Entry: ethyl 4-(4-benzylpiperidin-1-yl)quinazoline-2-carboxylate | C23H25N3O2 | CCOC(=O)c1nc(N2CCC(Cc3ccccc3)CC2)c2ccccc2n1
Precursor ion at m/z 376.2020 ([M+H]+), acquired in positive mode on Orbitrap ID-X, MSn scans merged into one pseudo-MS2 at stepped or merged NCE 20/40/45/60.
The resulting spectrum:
MAJOR (> 30 %) | 155.0853 [C12H11+], 219.0917, 248.1182, 302.1650 [C20H20N3+], 304.1807 [C20H22N3+], 376.2015 [C23H26N3O2+]
MODERATE (5–30 %) | 91.0541 [C7H7+], 115.0542 [C9H7+], 128.0620 [C10H8+], 129.0698 [C10H9+], 153.0698, 154.0776, 158.0711 [C9H8N3+], 184.1120, 212.1182 [C13H14N3+], 218.0839
